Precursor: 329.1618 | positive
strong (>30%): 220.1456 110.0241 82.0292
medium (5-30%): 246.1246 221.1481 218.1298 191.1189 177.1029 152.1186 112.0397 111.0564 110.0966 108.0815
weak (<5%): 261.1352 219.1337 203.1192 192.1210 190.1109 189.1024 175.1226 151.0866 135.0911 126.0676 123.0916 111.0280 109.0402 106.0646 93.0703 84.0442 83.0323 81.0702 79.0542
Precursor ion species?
[M+H]+
Possible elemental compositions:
C15H25N2O4P (-2.0 ppm), C17H20N4O3 (+3.0 ppm), C17H20F4N2 (-5.3 ppm), C14H26F2O4S (+7.7 ppm); 42 CHNOPSFCl formulas within 10 ppm
Proposed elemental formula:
C17H20N4O3
Label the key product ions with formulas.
220.1456 C12H18N3O+; 218.1298 C12H16N3O+; 191.1189 C11H15N2O+; 177.1029 C10H13N2O+; 112.0397 C5H6NO2+; 110.0241 C5H4NO2+; 108.0815 C7H10N+; 82.0292 C4H4NO+
What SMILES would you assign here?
Cc1nocc1C(=O)N1CC2CCCC2(c2nnc(C3CC3)o2)C1
MS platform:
Bruker timsTOF Pro 2
Energy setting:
40 eV
Collision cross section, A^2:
177.9
